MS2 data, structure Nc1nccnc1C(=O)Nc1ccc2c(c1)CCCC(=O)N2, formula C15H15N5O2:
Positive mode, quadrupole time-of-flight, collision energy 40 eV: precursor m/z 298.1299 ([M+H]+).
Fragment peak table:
67.029  12; 94.040  100 "C4H4N3+"; 122.035  10 "C5H4N3O+"; 132.081  9 "C9H10N+"; 159.092  9 "C10H11N2+"; 185.072  14 "C11H9N2O+"; 203.082  8 "C11H11N2O2+"; 280.120  16 "C15H14N5O+"
